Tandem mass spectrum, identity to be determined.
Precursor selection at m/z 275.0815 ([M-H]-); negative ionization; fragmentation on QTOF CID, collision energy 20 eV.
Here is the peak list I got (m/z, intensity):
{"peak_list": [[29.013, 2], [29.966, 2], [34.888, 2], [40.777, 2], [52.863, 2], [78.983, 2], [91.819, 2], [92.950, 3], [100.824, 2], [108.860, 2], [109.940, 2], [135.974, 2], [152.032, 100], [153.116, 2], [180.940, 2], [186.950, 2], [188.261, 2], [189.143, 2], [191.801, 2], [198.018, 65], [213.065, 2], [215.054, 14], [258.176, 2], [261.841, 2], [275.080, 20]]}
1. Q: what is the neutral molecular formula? C12H12F4N2O
2. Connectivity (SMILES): C=CCNC(=O)NC(c1ccc(F)cc1)C(F)(F)F
